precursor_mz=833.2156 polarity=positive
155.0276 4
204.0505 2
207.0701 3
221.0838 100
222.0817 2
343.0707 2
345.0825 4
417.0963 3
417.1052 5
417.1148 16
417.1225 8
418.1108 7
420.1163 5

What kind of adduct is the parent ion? [2M+H]+
Uncharged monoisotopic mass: 416.1051
Molecular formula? C20H18ClFN4O3
Structural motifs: ester, amide, methoxy, benzene ring, aryl fluoride, aryl chloride
Canonical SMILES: Fc1ccc(-n2nc(C(=O)NC(CC(=O)OC)c3ccc(Cl)cc3)nc2C)cc1
Instrument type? Bruker timsTOF Pro 2
Which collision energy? 40 eV
CCS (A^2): 286.5
